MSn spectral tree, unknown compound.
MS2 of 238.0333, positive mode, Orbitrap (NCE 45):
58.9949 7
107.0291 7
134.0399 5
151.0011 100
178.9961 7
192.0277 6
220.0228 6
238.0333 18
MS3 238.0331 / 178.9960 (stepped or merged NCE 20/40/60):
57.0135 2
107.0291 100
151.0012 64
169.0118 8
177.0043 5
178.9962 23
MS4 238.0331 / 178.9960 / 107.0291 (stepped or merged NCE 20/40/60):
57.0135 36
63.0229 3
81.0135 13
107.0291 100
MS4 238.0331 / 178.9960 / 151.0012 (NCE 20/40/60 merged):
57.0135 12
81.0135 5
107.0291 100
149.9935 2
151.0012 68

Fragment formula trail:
C11H9FNO2S+, minus C2H5NO gives C9H4FOS+, minus CO gives C8H4FS+
Which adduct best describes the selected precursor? [M+H]+
What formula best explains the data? C11H8FNO2S
Tentative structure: Cc1nc(C(=O)O)c(-c2ccc(F)cc2)s1
